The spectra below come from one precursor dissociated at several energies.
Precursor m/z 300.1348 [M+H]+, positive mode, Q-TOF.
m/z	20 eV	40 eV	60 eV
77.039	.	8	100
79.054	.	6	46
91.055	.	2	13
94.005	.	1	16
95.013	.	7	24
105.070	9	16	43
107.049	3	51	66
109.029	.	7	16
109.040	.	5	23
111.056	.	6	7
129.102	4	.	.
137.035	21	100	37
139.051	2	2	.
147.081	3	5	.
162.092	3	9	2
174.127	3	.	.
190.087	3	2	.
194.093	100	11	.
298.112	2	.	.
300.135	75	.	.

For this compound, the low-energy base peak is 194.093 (C9H12N3O2+) and the high-energy base peak is 77.039 (C6H5+).
Write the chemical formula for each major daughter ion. 194.093 C9H12N3O2+; 137.035 C6H5N2O2+; 109.040 C5H5N2O+; 107.049 C7H7O+; 105.070 C8H9+; 95.013 C5H3O2+; 91.055 C7H7+; 79.054 C6H7+. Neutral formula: C16H17N3O3. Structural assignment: O1c2ccccc2CN(C(=O)c2ccc(=O)n(C)n2)CC1C.
